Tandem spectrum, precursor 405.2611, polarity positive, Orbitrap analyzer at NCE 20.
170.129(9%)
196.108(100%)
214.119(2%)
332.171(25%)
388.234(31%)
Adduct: [M+NH4]+
Candidate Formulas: C11H31FN9O3P (+0.3 ppm), C19H37Cl2F2N (+0.4 ppm), C20H29N5O3 (+0.6 ppm), C12H33N7O5S (+2.3 ppm); 22 CHNOPSFCl formulas within 5 ppm
Formula: C20H29N5O3
Fragments: 388.234 C20H30N5O3+, 332.171 C16H22N5O3+, 196.108 C9H14N3O2+, 170.129 C8H16N3O+
Neutral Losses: H3N (ammonia from the adduct) to 388.234
Smiles: CC(C)(C)NC(=O)c1cccc(NC(=O)N2CCC(N3CCNC3=O)CC2)c1
